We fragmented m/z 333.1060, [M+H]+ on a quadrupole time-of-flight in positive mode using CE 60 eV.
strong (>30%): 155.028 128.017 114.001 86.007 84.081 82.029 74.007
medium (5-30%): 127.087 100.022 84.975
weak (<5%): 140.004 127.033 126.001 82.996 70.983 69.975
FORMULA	C12H20N4O3S2
GROUPS	amide; sulfonamide; piperidine
SMILES	CNc1snc(C)c1C(=O)N1CCCC(NS(C)(=O)=O)C1
